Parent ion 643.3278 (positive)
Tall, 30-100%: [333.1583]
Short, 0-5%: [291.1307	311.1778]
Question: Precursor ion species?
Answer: [2M+Na]+
Question: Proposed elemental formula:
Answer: C19H22N2O2
Question: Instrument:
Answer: Bruker timsTOF Pro 2
Question: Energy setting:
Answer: 40 eV
Question: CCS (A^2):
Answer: 257.3
